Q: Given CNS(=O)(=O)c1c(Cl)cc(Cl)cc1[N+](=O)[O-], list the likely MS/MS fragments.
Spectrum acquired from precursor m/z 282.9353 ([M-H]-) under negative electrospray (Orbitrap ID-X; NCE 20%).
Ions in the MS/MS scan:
45.993 45
159.949 6
189.947 100
